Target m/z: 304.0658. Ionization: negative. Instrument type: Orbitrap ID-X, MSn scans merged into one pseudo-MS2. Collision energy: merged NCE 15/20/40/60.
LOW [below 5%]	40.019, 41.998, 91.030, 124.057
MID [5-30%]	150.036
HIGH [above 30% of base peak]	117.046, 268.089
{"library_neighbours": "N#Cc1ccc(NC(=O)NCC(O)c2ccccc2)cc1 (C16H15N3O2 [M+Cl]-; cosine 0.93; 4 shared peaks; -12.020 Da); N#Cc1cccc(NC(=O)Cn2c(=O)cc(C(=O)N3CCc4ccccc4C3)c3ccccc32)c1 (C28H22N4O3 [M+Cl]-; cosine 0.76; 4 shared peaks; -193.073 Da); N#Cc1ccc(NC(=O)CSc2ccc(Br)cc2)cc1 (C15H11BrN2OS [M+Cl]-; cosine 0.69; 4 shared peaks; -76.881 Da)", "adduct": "[M+Cl]-", "candidate_formulas": "C15H12FN3O (-0.2 ppm), C9H20ClN3O2S (-0.3 ppm), C7H16FN5O3S (+2.3 ppm); 9 CHNOPSFCl formulas within 5 ppm", "formula": "C15H12FN3O", "smiles": "Cc1cc(F)ccc1NC(=O)c1ccc2nccn2c1"}
